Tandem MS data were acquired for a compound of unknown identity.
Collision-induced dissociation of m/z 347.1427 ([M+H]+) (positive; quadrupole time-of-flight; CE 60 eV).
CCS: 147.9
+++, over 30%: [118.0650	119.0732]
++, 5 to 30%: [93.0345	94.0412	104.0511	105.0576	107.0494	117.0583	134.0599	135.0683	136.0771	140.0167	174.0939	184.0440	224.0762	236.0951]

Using [M+H]+, the arithmetic 347.1427 - 1.0073 gives 346.1354 Da for M.
My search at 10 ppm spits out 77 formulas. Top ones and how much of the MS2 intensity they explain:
C18H22N2O3S +0.9 ppm, 100%
C11H22N8OS2 -1.1 ppm, 100%
C15H23FN2O4S -2.4 ppm, 100%
C13H17F3N6O2 -3.1 ppm, 100%
On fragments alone C18H22N2O3S and C11H22N8OS2 are a draw. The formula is C18H22N2O3S (+0.9 ppm, RDBE 9).
Can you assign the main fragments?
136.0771 C8H10NO+, loss of C10H13NO2S
134.0599 C8H8NO+, loss of C10H15NO2S
119.0732 C8H9N+, loss of C10H14NO3S
118.0650 C8H8N+, loss of C10H15NO3S
94.0412 C6H6O+, loss of C12H17N2O2S
The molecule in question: 4-{4-[4-(ethanesulfonyl)phenyl]piperazin-1-yl}phenol (C18H22N2O3S), SMILES CCS(=O)(=O)c1ccc(N2CCN(c3ccc(O)cc3)CC2)cc1.
